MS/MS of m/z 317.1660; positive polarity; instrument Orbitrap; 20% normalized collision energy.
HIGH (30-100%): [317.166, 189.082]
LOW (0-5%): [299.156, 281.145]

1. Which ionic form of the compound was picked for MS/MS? [M+H]+
2. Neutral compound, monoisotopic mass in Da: 316.1587
3. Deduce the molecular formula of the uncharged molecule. C18H21FN2O2
4. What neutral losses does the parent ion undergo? H2O (water) to 299.156
5. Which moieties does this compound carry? alcohol, benzene ring, imidazole, aryl fluoride
6. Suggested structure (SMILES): OC1CCC(C(O)CC2c3c(F)cccc3-c3cncn32)CC1
